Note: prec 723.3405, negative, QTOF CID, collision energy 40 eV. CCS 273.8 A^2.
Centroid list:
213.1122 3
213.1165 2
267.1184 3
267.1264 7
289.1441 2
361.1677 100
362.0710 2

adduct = [2M-H]-
formula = C21H22N4O2
groups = amide; benzene ring
smiles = [nH]1nc(C2CC2)nc1-c1cc(C)ccc1NC(=O)C(C)Oc1ccccc1
